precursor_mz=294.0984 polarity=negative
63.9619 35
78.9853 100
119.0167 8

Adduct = [M-H]-
Formula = C12H19F2NO3S
Fragments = 119.0167 C4H7O2S-, 78.9853 CH3O2S-, 63.9619 O2S-
Rdbe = 3
Groups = amide; sulfone
Smiles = CS(=O)(=O)C1(CNC(=O)C2CCCC(F)(F)C2)CC1
Instrument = Orbitrap ID-X
Collision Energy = NCE 60%
